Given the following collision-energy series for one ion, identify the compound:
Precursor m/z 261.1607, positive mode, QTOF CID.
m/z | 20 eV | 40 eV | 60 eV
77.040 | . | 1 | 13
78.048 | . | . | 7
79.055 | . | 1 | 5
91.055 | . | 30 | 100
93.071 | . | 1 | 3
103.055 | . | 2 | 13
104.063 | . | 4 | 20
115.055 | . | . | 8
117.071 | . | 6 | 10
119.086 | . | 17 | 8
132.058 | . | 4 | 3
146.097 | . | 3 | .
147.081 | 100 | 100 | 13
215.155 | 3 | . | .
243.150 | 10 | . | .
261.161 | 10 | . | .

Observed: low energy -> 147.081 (C10H11O+) base peak; high energy -> 91.055 (C7H7+) base peak.
1. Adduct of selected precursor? [M+H]+
2. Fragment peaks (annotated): 243.150 C15H19N2O+, 147.081 C10H11O+, 119.086 C9H11+, 117.071 C9H9+, 104.063 C8H8+, 103.055 C8H7+, 91.055 C7H7+, 77.040 C6H5+
3. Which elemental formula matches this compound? C15H20N2O2
4. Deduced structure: CC(C)c1ccc(C(=O)NC2CCCNC2=O)cc1
